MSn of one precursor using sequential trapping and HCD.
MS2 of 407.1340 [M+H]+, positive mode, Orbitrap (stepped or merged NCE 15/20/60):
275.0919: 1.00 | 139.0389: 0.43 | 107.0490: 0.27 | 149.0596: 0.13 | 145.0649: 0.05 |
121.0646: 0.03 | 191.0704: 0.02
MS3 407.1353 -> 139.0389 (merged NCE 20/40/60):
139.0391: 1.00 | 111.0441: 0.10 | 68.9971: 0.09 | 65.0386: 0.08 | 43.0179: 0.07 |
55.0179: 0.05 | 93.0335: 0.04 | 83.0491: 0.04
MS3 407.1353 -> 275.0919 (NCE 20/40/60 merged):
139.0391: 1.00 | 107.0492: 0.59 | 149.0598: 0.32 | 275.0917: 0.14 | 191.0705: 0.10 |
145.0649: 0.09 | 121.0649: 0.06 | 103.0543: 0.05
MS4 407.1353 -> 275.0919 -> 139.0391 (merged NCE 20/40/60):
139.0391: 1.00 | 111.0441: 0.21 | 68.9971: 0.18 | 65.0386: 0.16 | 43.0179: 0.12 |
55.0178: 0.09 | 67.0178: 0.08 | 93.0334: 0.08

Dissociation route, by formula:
C20H23O9+ -(C13H16O6)-> C7H7O3+
C20H23O9+ -(C5H8O4)-> C15H15O5+ -(C8H8O2)-> C7H7O3+
Question: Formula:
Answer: C20H22O9
Question: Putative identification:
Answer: 3,5-Dihydroxy-2-(4-hydroxyphenyl)-3,4-dihydro-2H-chromen-7-yl pentofuranoside
Question: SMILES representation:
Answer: OCC1OC(Oc2cc(O)c3c(c2)OC(c2ccc(O)cc2)C(O)C3)C(O)C1O
